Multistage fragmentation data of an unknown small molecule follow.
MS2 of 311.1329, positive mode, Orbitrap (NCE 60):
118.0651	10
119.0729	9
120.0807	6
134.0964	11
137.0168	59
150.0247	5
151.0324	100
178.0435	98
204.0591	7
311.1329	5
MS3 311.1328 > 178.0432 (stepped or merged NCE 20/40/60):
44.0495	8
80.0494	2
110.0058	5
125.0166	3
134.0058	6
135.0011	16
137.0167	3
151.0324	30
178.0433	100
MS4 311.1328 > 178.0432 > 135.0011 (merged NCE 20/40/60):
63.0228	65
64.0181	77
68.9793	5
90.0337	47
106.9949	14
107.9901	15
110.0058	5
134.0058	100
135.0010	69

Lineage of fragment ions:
C17H19N4S+ -(C9H11N)-> C8H8N3S+ -(C2H5N)-> C6H3N2S+
1. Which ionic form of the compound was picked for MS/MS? [M+H]+
2. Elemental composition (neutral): C17H18N4S
3. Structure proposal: Cc1cccc(N2CCN(c3ncnc4ccsc34)CC2)c1
4. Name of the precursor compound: 1-(3-methylphenyl)-4-{thieno[3,2-d]pyrimidin-4-yl}piperazine
